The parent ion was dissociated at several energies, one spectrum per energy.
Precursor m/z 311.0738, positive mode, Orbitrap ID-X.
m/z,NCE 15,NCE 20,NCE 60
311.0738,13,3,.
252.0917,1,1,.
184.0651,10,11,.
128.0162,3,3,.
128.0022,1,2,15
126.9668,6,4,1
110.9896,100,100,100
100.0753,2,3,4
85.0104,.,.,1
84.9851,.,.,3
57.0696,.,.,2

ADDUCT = [M+H]+
FORMULA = C11H14N6OS2
SMILES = N(C(=S)NC(=O)c1cccs1)c1nnn(CCCC)n1
